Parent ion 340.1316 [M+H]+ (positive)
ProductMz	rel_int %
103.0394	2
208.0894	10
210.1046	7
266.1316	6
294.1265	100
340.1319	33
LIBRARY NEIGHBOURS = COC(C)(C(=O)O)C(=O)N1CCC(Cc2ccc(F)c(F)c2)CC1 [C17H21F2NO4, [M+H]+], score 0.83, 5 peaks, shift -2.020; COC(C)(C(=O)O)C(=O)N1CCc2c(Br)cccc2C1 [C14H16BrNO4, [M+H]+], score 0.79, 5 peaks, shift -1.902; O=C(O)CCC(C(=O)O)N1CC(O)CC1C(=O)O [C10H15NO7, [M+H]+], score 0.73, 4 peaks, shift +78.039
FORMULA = C17H22ClNO4
PRECURSOR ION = C17H23ClNO4+
FRAGMENTS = 294.1265 C16H21ClNO2+, 210.1046 C12H17ClN+, 208.0894 C12H15ClN+
NEUTRAL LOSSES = CH2O2 (formic acid (or H2O + CO)) to 294.1265
SMILES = COC(C)(C(=O)O)C(=O)N1CCC(Cc2ccccc2Cl)CC1
INSTRUMENT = Bruker timsTOF Pro 2
COLLISION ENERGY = 20 eV
CCS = 180.1
